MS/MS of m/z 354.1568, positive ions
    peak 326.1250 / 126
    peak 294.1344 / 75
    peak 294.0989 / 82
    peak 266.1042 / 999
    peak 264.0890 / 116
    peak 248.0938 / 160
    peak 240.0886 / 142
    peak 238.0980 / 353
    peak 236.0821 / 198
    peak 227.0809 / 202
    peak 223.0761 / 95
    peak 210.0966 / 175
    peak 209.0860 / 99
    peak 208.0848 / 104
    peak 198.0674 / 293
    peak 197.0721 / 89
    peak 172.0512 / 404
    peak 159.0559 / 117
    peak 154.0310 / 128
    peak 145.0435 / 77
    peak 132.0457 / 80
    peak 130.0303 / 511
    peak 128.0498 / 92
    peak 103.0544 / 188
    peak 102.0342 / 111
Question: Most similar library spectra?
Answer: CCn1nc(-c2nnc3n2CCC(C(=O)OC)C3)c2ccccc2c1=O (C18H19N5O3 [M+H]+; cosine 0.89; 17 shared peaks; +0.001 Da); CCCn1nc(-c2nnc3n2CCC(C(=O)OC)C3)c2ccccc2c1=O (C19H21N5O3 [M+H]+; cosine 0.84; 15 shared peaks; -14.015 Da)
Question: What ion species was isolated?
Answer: [M+H]+
Question: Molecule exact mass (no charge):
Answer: 353.1488
Question: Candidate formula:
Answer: C18H19N5O3
Question: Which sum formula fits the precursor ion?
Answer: C18H20N5O3+
Question: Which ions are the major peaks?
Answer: 266.1042 C14H12N5O+; 248.0938 C14H10N5+; 240.0886 C12H10N5O+; 154.0310 C10H4NO+; 130.0303 C8H4NO+
Question: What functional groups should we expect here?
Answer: ester; methoxy; benzene ring
Question: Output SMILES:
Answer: CCn1nc(-c2nnc3n2CC(C(=O)OC)CC3)c2ccccc2c1=O
Question: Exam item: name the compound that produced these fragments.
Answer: methyl 3-(3-ethyl-4-oxo-3,4-dihydrophthalazin-1-yl)-5H,6H,7H,8H-[1,2,4]triazolo[4,3-a]pyridine-6-carboxylate
Question: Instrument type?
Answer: Bruker timsTOF Pro 2
Question: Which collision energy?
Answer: 60 eV
Question: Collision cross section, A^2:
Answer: 184.3
